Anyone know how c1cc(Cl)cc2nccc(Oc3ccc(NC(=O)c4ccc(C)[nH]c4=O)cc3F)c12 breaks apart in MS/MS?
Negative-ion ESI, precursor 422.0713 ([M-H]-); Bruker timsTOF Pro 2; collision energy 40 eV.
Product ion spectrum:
INTERMEDIATE (5–30 %): m/z 108.044 [C6H6NO-] 125.028 162.011 260.060 267.032 [C15H8ClN2O-]
DOMINANT (> 30 %): m/z 239.037 [C14H8ClN2-] 287.039 [C15H9ClFN2O-] 422.071 [C22H14ClFN3O3-]
